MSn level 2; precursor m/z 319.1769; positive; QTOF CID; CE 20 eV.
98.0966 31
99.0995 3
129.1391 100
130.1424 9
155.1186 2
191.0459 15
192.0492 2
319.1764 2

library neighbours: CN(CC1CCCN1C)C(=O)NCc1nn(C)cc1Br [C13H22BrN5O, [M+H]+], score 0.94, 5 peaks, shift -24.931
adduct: [M+H]+
formula: C16H22N4O3
smiles: Cc1occc1-c1cc(NC(=O)N(C)C2CCN(C)CC2)no1
